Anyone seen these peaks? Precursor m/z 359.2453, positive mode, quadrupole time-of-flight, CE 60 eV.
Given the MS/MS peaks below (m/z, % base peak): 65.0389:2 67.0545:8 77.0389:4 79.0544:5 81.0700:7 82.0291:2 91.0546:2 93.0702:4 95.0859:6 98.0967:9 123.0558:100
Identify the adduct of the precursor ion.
[M+H]+
Assigned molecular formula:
C20H30N4O2
Which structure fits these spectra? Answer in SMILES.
O=C(N1CCCC(C)(NC(=O)c2cn(C)nc2C)C1)C1(C2CCC2)CC1
